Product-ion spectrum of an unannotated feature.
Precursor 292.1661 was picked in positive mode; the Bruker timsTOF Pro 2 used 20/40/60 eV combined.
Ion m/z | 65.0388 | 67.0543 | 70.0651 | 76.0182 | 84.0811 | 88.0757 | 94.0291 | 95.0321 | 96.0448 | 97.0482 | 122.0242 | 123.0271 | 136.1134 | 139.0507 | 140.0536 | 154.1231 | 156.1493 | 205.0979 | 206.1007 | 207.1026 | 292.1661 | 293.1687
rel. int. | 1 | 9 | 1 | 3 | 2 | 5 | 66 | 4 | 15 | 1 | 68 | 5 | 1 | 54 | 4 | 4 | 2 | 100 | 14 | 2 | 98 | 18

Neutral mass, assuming [M+H]+: 292.1661 - 1.0073 = 291.1588 Da.
How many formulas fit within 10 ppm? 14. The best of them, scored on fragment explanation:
C15H21N3O3 +1.8 ppm, 87%
C10H22ClN7O +4.8 ppm, 54%
C9H22N7O2P +5.4 ppm, 67%
C8H18FN9O2 +7.1 ppm, 67%
Most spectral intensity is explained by C15H21N3O3; it sits at +1.8 ppm with RDBE 7.
Going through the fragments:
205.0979 C11H13N2O2+, loss of C4H9NO
139.0507 C6H7N2O2+, loss of C9H15NO
122.0242 C6H4NO2+, loss of C9H18N2O
96.0448 C5H6NO+, loss of C10H16N2O2
94.0291 C5H4NO+, loss of C10H18N2O2
Result: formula C15H21N3O3, SMILES O=C(NC1CCCC1N1CCC(O)C1)c1cncc(O)c1
